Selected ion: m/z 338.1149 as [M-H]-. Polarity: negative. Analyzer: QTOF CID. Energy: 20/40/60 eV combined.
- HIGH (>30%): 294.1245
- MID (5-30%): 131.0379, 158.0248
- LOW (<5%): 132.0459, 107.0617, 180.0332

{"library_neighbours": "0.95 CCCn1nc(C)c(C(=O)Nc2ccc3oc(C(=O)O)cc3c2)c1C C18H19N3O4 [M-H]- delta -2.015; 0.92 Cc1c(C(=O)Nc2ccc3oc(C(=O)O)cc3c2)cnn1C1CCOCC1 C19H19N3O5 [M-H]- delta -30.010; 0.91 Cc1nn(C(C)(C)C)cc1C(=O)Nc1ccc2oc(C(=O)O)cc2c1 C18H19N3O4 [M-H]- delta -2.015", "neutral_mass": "339.1219", "candidate_formulas": "C8H21ClF3N7S (+0.6 ppm), C18H17N3O4 (+0.8 ppm), C10H19ClF5N5 (-8.1 ppm), C14H27ClNO2PS (+9.8 ppm); 64 CHNOPSFCl formulas within 10 ppm", "formula": "C18H17N3O4", "fragments": "294.1245 C17H16N3O2-; 158.0248 C9H4NO2-; 132.0459 C8H6NO-; 131.0379 C8H5NO-", "smiles": "CCn1cc(C(=O)Nc2ccc3oc(C(=O)O)cc3c2)c(C2CC2)n1"}
